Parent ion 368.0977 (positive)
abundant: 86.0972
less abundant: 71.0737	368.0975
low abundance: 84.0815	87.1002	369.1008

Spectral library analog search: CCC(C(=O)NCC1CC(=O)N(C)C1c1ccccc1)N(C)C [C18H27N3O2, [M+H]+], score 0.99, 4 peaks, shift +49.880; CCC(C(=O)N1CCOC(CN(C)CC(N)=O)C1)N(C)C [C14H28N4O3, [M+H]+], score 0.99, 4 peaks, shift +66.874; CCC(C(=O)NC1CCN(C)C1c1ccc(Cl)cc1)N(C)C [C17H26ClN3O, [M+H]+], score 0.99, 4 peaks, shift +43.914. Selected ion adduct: [M+H]+. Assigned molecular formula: C16H22BrN3O2. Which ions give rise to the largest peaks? 86.0972 C5H12N+; 71.0737 C4H9N+. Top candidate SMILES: O=C(C(CC)N(C)C)N1CCNC(=O)C1c1ccc(Br)cc1. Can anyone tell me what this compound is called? 3-(4-bromophenyl)-4-[2-(dimethylamino)butanoyl]piperazin-2-one. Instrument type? Bruker timsTOF Pro 2. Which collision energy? stepped 20/40/60 eV. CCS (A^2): 181.8.
